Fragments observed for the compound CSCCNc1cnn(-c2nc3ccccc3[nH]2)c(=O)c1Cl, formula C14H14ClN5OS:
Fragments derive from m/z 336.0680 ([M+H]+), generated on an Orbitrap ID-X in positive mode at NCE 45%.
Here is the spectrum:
* 46.995 9% "CH3S+"
* 75.026 100% "C3H7S+"
* 160.051 3%
* 261.043 3%
* 262.051 7%
